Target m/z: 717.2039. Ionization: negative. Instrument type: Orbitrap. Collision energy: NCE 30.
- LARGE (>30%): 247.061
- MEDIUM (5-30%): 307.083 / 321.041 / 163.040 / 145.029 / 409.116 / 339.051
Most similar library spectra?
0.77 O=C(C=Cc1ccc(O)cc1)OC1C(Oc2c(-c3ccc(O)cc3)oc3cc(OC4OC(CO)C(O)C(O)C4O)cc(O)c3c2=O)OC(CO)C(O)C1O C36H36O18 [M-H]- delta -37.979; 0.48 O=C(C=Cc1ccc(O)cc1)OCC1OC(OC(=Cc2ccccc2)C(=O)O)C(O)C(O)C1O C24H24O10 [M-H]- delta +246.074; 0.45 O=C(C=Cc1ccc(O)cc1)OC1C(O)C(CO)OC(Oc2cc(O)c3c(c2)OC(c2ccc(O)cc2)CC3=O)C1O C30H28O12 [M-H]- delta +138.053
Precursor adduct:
[M-H]-
Which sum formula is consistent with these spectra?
C34H38O17
Are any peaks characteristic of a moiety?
163.040 = coumarate
Classification:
Organic oxygen compounds / Organooxygen compounds
What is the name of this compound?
Aloenin B
Output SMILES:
COc1cc(-c2c(C)cc(OC3OC(CO)C(O)C(O)C3O)cc2OC2OC(CO)C(O)C(O)C2OC(=O)C=Cc2ccc(O)cc2)oc(=O)c1
Typical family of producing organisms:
Asphodelaceae
